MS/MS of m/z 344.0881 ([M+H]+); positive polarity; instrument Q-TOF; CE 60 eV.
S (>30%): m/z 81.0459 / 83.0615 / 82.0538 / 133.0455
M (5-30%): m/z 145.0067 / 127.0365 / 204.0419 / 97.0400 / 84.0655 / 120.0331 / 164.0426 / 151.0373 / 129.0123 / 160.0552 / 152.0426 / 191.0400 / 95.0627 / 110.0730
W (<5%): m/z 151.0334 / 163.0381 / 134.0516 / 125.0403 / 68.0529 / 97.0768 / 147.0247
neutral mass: 343.0802
precursor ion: C14H16F2N3O3S+
fragments: 145.0067 C4H5N2O2S+, 83.0615 C4H7N2+, 82.0538 C4H6N2+
formula: C14H15F2N3O3S
rdbe: 8
groups: alcohol, sulfonamide, benzene ring, pyrrolidine, pyrazole, aryl fluoride
smiles: Cn1nccc1S(=O)(=O)N1CC(O)CC1c1ccc(F)c(F)c1
